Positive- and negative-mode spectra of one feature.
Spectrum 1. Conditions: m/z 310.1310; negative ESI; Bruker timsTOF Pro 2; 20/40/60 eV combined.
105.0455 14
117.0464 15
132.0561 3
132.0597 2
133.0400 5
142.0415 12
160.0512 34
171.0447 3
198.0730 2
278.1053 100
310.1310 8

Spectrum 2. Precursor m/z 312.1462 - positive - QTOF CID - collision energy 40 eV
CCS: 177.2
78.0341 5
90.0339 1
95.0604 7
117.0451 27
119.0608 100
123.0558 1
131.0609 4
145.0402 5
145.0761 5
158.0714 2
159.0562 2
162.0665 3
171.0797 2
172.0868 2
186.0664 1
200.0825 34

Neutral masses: 311.1383 from 310.1310 as [M-H]-, 311.1389 from 312.1462 as [M+H]+.
Question: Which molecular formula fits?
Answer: C16H17N5O2
Question: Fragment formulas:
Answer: from the [M-H]- precursor, 278.1053 C15H12N5O-, 160.0512 C8H6N3O-, 142.0415 C8H4N3-, 117.0464 C7H5N2-, 105.0455 C6H5N2-
Question: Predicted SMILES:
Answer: COC1CC(c2ncc[nH]2)N(C(=O)c2ccc(C#N)c(C)n2)C1
